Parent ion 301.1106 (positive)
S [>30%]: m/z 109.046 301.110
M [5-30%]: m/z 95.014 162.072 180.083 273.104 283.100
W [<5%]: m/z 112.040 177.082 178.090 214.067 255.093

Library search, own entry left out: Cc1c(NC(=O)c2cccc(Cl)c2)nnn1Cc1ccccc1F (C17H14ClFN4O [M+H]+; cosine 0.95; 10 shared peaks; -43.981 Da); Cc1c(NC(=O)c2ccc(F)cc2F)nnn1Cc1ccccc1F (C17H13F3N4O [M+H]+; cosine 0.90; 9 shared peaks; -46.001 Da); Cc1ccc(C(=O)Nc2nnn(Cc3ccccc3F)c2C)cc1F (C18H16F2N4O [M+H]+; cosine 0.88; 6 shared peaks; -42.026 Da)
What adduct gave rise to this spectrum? [M+H]+
Neutral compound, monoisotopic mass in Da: 300.1023
Candidate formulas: C15H13FN4O2 (+3.6 ppm), C7H18ClFN8S (-4.8 ppm), C16H22Cl2O (-4.8 ppm), C18H20S2 (+8.9 ppm); 44 CHNOPSFCl formulas within 10 ppm
What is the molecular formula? C15H13FN4O2
2D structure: n1nn(Cc2ccccc2F)c(C)c1NC(=O)c1ccoc1
Which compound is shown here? N-{1-[(2-fluorophenyl)methyl]-5-methyl-1H-1,2,3-triazol-4-yl}furan-3-carboxamide
Instrument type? Bruker timsTOF Pro 2
CE: 20 eV
CCS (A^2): 167.6
